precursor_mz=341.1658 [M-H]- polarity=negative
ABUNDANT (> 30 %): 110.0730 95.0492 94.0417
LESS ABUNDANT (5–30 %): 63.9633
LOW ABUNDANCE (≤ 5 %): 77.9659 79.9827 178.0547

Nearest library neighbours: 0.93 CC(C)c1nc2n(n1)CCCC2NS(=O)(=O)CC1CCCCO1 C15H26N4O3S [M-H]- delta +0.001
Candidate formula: C15H26N4O3S
PRECURSOR_FORMULA: C15H25N4O3S-
Deduced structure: C(C1CCOCC1)S(=O)(=O)NC1CCCn2nc(C(C)C)nc21
Instrument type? Bruker timsTOF Pro 2
Collision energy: 60 eV
Collision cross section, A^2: 183.3
